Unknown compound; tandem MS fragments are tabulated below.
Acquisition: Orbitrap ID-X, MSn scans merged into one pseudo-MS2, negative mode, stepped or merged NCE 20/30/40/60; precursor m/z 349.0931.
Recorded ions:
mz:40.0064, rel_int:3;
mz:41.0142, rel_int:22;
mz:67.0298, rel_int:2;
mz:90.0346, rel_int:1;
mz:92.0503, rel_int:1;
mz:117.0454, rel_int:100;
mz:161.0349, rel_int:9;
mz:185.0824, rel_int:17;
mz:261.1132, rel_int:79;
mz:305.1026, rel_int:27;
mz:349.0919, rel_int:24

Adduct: [M-H]-
Neutral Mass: 350.1015
Precursor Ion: C18H13N4O4-
Fragments: 305.1026 C17H13N4O2-; 261.1132 C16H13N4-
Neutral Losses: CO2 (carbon dioxide) to 305.1026
Formula: C18H14N4O4
Rdbe: 14
Groups: carboxylic acid; aniline nitrogen; benzene ring; pyrimidine
Smiles: O=C(O)c1ccc(Nc2nccc(Nc3cccc(C(=O)O)c3)n2)cc1
